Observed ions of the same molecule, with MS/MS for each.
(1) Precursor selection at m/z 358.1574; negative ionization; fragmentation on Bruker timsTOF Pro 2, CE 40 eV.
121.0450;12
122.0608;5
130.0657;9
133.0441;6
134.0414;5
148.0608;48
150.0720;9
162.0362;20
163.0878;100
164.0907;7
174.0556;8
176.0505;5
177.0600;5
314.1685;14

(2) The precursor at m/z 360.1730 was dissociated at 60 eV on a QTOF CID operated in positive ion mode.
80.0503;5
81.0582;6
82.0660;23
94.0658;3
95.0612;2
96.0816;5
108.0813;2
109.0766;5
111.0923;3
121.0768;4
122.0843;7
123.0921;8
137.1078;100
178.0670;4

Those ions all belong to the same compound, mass 359.1647 from 358.1574 as [M-H]-, 359.1657 from 360.1730 as [M+H]+.
Molecular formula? C19H22FN3O3. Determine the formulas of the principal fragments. from the [M+H]+ precursor, 137.1078 C8H13N2+; 123.0921 C7H11N2+; 122.0843 C7H10N2+; 82.0660 C5H8N+; 81.0582 C5H7N+. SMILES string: O=C(O)c1ccc(F)c2c1CN(C(=O)C(C)c1c(C)nn(C)c1C)CC2.
